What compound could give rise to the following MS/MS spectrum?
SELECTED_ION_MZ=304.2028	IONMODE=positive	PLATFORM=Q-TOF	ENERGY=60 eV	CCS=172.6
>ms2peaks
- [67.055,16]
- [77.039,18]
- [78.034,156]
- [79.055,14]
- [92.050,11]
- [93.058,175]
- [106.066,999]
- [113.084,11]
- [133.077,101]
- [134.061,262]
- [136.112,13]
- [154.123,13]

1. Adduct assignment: [M+H]+
2. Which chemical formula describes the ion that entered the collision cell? C17H26N3O2+
3. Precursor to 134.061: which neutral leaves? C9H18N2O
4. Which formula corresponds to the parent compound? C17H25N3O2
5. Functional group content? amide; alcohol; tertiary amine; pyridine; pyrrolidine
6. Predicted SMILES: O=C(CCc1ccccn1)NC1CCCC1N1CCC(O)C1
